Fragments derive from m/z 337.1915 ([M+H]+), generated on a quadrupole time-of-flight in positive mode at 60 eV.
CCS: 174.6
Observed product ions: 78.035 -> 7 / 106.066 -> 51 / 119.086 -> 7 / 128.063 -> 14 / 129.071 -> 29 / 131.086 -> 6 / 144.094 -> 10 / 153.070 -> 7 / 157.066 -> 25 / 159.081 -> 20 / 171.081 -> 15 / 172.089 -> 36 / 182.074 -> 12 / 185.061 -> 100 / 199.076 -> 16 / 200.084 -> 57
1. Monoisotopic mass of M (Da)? 336.1838
2. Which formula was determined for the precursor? C21H25N2O2+
3. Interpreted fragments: 200.084 C13H12O2+, 199.076 C13H11O2+, 185.061 C12H9O2+, 172.089 C12H12O+, 159.081 C11H11O+, 157.066 C11H9O+, 129.071 C10H9+, 106.066 C7H8N+
4. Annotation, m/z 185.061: C12H9O2+
5. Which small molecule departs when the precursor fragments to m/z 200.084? C8H13N2
6. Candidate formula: C21H24N2O2
7. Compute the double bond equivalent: 11
8. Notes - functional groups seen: amide; benzene ring; pyridine
9. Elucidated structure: Cc1cc2c(cc1C)C1(CCO2)CC1C(=O)NC(C)c1ccccn1
